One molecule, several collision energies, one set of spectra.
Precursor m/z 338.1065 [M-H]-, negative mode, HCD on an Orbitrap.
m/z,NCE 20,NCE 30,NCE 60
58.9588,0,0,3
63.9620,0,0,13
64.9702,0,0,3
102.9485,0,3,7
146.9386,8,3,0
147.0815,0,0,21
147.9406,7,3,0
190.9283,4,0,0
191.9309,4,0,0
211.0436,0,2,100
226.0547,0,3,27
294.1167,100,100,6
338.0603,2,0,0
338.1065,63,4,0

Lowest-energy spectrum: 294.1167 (C15H20NO3S-) on top. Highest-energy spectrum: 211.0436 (C10H11O3S-) on top.
fragments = 294.1167 C15H20NO3S-; 226.0547 C10H12NO3S-; 211.0436 C10H11O3S-; 147.0815 C10H11O-; 63.9620 O2S-
formula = C16H21NO5S
smiles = CC1C(C(=O)O)CCN1S(=O)(=O)c1ccc2c(c1)CC(C)(C)O2
